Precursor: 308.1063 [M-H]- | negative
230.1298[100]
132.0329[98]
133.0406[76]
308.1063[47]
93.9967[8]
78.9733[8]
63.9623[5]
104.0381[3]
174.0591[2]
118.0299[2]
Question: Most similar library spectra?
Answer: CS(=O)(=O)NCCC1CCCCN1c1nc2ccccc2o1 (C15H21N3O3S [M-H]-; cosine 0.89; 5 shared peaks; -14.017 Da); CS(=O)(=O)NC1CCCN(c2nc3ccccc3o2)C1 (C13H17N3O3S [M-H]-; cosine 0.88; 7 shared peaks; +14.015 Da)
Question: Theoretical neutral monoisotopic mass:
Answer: 309.1147
Question: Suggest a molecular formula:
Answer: C14H19N3O3S
Question: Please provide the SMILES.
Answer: CS(=O)(=O)N1CCC(CNc2nc3ccccc3o2)CC1
Question: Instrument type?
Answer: Orbitrap ID-X, MSn scans merged into one pseudo-MS2
Question: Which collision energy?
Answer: merged NCE 20/40/45/60
